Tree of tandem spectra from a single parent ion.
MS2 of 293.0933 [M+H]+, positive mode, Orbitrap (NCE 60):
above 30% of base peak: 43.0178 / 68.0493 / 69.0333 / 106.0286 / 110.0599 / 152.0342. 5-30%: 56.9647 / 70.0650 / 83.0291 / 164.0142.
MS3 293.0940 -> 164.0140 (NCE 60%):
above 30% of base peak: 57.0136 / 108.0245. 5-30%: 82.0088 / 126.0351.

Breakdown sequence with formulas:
C14H14FN2O4+ -(C6H11NO2)-> C8H3FNO2+
FORMULA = C14H13FN2O4
SMILES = Cc1noc(C)c1CC(=O)Nc1ccc(F)c(C(=O)O)c1
